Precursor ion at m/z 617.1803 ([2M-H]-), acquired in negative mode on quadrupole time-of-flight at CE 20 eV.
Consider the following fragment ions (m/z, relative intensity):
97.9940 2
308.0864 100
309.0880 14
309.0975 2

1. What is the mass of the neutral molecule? 309.0936
2. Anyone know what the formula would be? C17H15N3OS
3. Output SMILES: O=C(Nc1ccccc1)c1ccc(CSc2ncc[nH]2)cc1
4. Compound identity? 4-[(1H-imidazol-2-ylsulfanyl)methyl]-N-phenylbenzamide
